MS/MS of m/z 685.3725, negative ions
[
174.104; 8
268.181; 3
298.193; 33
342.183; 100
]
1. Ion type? [2M-H]-
2. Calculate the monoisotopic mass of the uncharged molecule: 343.1896
3. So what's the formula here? C19H25N3O3
4. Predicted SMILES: O=C(O)C1CN(c2cc(C3CC3)nc(C3CC3)n2)CC1C1CCOC1
5. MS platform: Bruker timsTOF Pro 2
6. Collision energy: 20/40/60 eV combined
7. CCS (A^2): 276.4
